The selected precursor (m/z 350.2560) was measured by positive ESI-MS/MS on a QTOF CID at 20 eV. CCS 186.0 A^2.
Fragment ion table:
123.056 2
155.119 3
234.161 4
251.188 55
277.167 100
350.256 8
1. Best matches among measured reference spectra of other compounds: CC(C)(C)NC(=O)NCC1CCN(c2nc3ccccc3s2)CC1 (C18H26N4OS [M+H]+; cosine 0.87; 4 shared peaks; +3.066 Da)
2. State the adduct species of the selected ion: [M+H]+
3. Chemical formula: C18H31N5O2
4. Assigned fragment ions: 277.167 C14H21N4O2+, 251.188 C13H23N4O+, 234.161 C13H20N3O+
5. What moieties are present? amide; urea; piperidine; imidazole
6. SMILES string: CCc1nc(C(=O)N2CCCC(C(C)NC(=O)NC(C)(C)C)C2)c[nH]1
7. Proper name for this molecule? 3-tert-butyl-1-{1-[1-(2-ethyl-1H-imidazole-4-carbonyl)piperidin-3-yl]ethyl}urea
